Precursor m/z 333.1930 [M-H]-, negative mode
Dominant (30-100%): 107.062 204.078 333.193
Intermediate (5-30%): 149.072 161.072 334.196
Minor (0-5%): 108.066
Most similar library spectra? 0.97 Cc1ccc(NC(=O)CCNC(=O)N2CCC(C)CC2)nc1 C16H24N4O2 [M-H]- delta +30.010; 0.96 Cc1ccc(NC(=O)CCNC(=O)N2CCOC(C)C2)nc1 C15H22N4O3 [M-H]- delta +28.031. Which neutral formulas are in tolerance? C17H26N4O3 (-0.6 ppm), C16H31ClN2O3 (-6.1 ppm), C13H22N10O (+7.4 ppm); 19 CHNOPSFCl formulas within 10 ppm. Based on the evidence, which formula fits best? C17H26N4O3. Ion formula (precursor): C17H25N4O3-. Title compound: 3-[(3-ethoxypiperidine-1-carbonyl)amino]-N-(5-methylpyridin-2-yl)propanamide. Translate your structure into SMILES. CCOC1CCCN(C(=O)NCCC(=O)Nc2ccc(C)cn2)C1. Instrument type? Bruker timsTOF Pro 2. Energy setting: 20 eV. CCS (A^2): 183.9.
